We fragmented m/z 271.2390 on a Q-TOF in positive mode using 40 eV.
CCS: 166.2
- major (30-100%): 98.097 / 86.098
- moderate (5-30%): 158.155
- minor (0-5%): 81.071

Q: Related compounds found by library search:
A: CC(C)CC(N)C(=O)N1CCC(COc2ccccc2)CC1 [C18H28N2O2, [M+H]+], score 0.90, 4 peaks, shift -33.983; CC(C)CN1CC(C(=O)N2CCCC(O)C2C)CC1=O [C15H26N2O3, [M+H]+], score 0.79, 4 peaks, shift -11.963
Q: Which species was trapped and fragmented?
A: [M+H]+
Q: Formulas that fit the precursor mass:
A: C15H30N2O2 (+3.7 ppm)
Q: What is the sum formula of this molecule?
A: C15H30N2O2
Q: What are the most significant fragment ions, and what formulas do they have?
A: 158.155 C9H20NO+, 98.097 C6H12N+, 86.098 C5H12N+
Q: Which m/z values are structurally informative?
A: 86.098 = leucine/isoleucine immonium
Q: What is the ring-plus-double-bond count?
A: 2
Q: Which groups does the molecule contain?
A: amide; primary amine
Q: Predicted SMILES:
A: CC(C)CC(N)C(=O)N1CCCC(OCCC)CC1
